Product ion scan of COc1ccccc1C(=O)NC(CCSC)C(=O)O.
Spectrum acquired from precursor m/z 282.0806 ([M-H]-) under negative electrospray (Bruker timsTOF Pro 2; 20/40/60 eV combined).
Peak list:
Peak;ProductMz;relative abundance;ion
1;77.039;0.10;C6H5-
2;107.051;0.09;C7H7O-
3;158.061;0.10;C10H8NO-
4;190.087;0.25;C11H12NO2-
5;202.050;0.09;C11H8NO3-
6;234.077;0.33;C12H12NO4-
7;238.091;0.25;C12H16NO2S-
8;282.081;1.00;C13H16NO4S-
CCS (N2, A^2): 168.4
